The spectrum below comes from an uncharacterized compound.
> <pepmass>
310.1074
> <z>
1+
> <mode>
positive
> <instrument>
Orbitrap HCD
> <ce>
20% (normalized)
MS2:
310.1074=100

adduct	[M+H]+
formula	C18H15NO4
smiles	COc1cccc2c(=O)cc(-c3ccc4c(c3)OCO4)n(C)c12
